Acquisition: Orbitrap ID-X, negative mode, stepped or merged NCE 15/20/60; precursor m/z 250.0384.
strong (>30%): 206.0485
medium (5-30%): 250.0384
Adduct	[M-H]-
Formula	C11H10ClN3O2
Smiles	Cc1cc(C)n(-c2ccc(Cl)c(C(=O)O)n2)n1
